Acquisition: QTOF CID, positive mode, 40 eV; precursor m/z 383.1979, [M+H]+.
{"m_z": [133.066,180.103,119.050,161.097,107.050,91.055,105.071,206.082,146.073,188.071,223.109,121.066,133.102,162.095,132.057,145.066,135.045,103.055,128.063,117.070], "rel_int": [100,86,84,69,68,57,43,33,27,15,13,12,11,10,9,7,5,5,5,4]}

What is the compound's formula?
C22H26N2O4
Product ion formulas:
180.103 C10H14NO2+; 133.066 C9H9O+; 119.050 C8H7O+
Do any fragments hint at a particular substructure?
91.055 = benzyl/tropylium
Structure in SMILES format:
O=C(NCc1ccccc1OC1CCC1)N1CCOC(c2cccc(O)c2)C1
Proper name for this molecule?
N-[(2-cyclobutoxyphenyl)methyl]-2-(3-hydroxyphenyl)morpholine-4-carboxamide
